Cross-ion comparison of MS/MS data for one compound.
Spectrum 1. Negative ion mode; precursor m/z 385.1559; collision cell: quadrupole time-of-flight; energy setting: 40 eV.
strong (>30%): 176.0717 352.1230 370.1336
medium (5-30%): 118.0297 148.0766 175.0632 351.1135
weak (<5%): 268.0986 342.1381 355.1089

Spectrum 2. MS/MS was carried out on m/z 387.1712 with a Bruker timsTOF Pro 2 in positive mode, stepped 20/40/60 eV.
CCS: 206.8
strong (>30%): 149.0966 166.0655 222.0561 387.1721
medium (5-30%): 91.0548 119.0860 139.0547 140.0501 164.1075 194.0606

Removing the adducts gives 386.1632 from 385.1559 as [M-H]-; 386.1639 from 387.1712 as [M+H]+.
{"formula": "C24H22N2O3", "fragments": "from the [M-H]- precursor, 370.1336 C23H18N2O3-, 352.1230 C23H16N2O2-, 176.0717 C10H10NO2-, 148.0766 C9H10NO-, 118.0297 C7H4NO-", "smiles": "COc1cc(C)c(NC(=O)c2cccc(Oc3ccc(C#N)cc3)c2)c(C)c1C", "name": "3-(4-cyanophenoxy)-N-(4-methoxy-2,3,6-trimethylphenyl)benzamide"}
